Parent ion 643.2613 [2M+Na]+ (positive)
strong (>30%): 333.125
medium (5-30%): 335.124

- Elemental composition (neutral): C15H22N2O3S
- MS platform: Bruker timsTOF Pro 2
- Energy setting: 20 eV
- CCS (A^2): 255.7
